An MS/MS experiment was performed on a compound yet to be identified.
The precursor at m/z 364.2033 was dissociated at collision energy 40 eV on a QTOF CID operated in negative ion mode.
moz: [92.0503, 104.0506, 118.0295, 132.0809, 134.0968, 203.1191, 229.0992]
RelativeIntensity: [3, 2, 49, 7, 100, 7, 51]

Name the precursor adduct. [M-H]-. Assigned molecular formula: C22H27N3O2. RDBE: 11. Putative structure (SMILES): CCCC(C(=O)Nc1ccc(C(=O)NC2CCCC2)cc1)c1ccccn1.
